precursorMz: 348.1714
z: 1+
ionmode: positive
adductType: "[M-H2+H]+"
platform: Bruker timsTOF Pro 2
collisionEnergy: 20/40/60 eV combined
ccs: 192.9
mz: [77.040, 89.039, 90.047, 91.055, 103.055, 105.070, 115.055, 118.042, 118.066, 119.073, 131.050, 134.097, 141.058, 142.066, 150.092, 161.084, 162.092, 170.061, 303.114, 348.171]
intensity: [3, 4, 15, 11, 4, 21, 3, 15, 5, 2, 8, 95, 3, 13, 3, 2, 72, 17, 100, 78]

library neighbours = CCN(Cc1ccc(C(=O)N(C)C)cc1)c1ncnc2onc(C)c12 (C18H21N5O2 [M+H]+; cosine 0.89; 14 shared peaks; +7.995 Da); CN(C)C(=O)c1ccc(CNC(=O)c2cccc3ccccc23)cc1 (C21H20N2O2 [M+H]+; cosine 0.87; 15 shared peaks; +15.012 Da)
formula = C21H23N3O2
precursor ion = C21H22N3O2+
fragments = 303.114 C19H15N2O2+, 162.092 C10H12NO+, 134.097 C9H12N+
diagnostic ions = 91.055 = benzyl/tropylium
smiles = CN(C)C(=O)c1ccc(CNC(=O)c2cccc(N3CC=CC3)c2)cc1
